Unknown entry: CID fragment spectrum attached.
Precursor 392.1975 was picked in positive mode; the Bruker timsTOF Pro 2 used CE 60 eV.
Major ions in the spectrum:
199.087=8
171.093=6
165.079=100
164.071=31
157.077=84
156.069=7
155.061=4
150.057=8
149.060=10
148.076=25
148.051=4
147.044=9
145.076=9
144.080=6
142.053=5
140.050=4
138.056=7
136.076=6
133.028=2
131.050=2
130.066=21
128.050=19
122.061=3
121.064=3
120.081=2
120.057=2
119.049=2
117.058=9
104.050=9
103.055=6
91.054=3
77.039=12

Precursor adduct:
[M+H]+
Provide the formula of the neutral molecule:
C23H25N3O3
Putative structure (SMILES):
c1c(CCC(=O)Nc2cc3c(cc2OCC)CC(C)O3)cnn1-c1ccccc1
